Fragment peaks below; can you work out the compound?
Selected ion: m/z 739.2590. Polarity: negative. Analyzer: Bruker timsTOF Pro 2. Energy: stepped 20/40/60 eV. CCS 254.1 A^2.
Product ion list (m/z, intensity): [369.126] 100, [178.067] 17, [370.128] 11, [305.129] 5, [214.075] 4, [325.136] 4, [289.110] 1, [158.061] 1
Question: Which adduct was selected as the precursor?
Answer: [2M-H]-
Question: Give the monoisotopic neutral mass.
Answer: 370.1329
Question: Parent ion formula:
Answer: C40H37F2N4O8-
Question: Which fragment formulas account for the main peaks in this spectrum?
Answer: 369.126 C20H18FN2O4-, 325.136 C19H18FN2O2-, 305.129 C19H17N2O2-, 178.067 C10H9FNO-
Question: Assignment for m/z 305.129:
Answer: C19H17N2O2-
Question: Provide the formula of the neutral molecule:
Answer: C20H19FN2O4
Question: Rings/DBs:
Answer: 12
Question: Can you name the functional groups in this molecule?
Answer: carboxylic acid, amide, lactam, benzene ring, aryl fluoride
Question: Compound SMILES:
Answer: OC(=O)C(Cc1ccccc1)NC(=O)c1cc(N2CCCC2=O)ccc1F
Question: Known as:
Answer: 2-{[2-fluoro-5-(2-oxopyrrolidin-1-yl)phenyl]formamido}-3-phenylpropanoic acid
